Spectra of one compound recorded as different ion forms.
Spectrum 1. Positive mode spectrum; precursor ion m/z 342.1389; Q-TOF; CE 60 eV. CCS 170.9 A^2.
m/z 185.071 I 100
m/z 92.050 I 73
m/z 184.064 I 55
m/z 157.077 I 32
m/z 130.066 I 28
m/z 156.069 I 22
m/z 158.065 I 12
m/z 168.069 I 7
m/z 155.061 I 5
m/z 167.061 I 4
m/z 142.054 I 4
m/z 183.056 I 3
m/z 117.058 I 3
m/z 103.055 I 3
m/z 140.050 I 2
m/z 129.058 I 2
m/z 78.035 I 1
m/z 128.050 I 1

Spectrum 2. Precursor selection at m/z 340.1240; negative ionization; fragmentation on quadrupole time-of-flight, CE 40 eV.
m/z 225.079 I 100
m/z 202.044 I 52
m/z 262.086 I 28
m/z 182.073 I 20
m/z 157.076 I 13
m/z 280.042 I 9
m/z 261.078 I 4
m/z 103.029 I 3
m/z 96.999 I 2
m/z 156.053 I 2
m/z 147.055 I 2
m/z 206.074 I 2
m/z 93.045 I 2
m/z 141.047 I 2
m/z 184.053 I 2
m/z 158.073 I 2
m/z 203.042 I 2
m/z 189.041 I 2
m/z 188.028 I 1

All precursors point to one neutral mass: 341.1316 from 342.1389 as [M+H]+, 341.1313 from 340.1240 as [M-H]-.
{"formula": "C17H19N5OS", "fragments": "from the [M+H]+ precursor, 185.071 C11H9N2O+; 168.069 C11H8N2+; 157.077 C10H9N2+; 156.069 C10H8N2+; 92.050 C6H6N+", "smiles": "CN(C)Cc1csc(NC(=O)c2cccn2Cc2ccncc2)n1", "name": "N-{4-[(dimethylamino)methyl]-1,3-thiazol-2-yl}-1-[(pyridin-4-yl)methyl]-1H-pyrrole-2-carboxamide"}
